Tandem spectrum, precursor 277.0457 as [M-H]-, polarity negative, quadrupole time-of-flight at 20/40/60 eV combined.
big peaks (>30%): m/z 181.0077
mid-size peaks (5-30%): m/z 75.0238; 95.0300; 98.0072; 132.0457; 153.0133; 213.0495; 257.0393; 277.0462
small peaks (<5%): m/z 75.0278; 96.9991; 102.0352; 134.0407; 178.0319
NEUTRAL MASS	278.0525
CANDIDATE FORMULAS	C13H11FN2O2S (+1.6 ppm), C7H17Cl2FN4S (-1.9 ppm), C15H9F3O2 (-8.9 ppm), C7H16ClFN2O4S (+9.5 ppm); 49 CHNOPSFCl formulas within 10 ppm
FORMULA	C13H11FN2O2S
FRAGMENTS	181.0077 C7H5N2O2S-, 132.0457 C8H6NO-, 98.0072 C4H4NS-
SMILES	O=C(CNC(=O)c1ccccc1F)Nc1ccsc1
